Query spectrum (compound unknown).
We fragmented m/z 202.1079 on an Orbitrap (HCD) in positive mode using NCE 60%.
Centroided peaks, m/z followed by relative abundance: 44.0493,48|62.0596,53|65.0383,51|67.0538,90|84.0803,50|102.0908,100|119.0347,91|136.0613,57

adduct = [M+H-H2O]+
neutral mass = 219.1120
formula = C10H13N5O
np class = Alkaloids / Pseudoalkaloids
groups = alcohol, imidazole, pyrimidine
name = trans-Zeatin
smiles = CC(=CCNc1ncnc2nc[nH]c12)CO
